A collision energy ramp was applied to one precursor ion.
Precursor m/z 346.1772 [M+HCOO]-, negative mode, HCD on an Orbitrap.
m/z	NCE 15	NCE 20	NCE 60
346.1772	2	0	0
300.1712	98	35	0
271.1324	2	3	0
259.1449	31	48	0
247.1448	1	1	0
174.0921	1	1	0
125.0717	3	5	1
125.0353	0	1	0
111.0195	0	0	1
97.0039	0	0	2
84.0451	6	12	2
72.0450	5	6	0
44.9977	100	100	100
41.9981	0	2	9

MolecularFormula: C17H23N3O2. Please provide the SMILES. CCc1onc(C)c1NC(=O)NC(C)c1cc(C)cc(C)c1.
